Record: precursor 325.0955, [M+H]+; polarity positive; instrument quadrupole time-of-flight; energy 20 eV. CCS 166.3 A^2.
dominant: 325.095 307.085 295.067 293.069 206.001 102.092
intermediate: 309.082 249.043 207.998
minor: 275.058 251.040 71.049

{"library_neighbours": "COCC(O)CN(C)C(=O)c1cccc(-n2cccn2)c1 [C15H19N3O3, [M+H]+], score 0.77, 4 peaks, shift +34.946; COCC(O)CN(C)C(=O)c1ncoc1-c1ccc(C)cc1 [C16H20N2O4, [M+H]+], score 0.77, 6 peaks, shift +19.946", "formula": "C15H17ClN2O4", "smiles": "COCC(O)CN(C)C(=O)c1ncoc1-c1ccccc1Cl"}
